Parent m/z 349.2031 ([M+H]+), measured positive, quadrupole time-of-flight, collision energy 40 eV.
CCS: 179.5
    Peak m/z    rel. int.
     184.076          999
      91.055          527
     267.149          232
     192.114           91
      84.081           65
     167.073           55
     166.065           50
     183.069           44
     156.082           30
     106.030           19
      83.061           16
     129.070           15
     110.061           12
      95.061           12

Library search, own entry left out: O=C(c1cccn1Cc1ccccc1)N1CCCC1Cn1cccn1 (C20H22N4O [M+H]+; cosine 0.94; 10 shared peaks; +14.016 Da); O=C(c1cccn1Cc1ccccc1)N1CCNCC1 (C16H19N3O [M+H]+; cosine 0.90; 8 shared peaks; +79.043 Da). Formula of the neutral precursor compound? C21H24N4O. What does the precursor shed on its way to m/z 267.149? C4H6N2. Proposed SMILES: Cc1cnn(CC2CCCN2C(=O)c2cccn2Cc2ccccc2)c1. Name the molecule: 1-{[1-(1-benzyl-1H-pyrrole-2-carbonyl)pyrrolidin-2-yl]methyl}-4-methyl-1H-pyrazole.
